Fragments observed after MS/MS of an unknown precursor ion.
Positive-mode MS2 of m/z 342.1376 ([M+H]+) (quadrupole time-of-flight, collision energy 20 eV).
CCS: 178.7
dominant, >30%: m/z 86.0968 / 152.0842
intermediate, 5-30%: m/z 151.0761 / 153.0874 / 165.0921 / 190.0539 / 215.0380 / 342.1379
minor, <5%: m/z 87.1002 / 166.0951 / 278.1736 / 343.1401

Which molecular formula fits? C16H23NO5S. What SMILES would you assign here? CCN(C(=O)CS(=O)(=O)c1cc(OC)c(OC)cc1C)C1CC1.
